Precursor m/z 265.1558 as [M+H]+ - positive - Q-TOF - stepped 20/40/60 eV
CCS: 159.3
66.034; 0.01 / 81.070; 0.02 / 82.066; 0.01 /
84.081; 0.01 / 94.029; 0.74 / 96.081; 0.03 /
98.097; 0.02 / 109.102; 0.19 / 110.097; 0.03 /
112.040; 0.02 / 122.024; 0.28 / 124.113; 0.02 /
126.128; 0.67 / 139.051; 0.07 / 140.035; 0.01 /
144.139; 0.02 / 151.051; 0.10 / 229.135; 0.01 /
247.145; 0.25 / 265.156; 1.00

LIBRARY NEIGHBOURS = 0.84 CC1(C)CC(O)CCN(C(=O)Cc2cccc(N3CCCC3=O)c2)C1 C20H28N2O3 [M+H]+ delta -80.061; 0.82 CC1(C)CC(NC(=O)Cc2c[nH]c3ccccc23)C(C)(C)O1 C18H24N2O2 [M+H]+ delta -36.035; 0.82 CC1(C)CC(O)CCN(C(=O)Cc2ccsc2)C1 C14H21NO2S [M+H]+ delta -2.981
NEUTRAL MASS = 264.1474
CANDIDATE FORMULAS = C7H20N8OS (+1.7 ppm), C14H20N2O3 (+4.3 ppm), C14H20F4 (-6.0 ppm), C11H24N2O3S (-8.5 ppm), C9H18F2N6O (-9.4 ppm); 12 CHNOPSFCl formulas within 10 ppm
FORMULA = C14H20N2O3
FRAGMENTS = 247.145 C14H19N2O2+, 151.051 C7H7N2O2+, 139.051 C6H7N2O2+, 126.128 C8H16N+, 122.024 C6H4NO2+, 109.102 C8H13+, 94.029 C5H4NO+
SMILES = CCC1(CO)CCCN(C(=O)c2cccc(=O)[nH]2)C1
NAME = 6-[3-ethyl-3-(hydroxymethyl)piperidine-1-carbonyl]-1,2-dihydropyridin-2-one
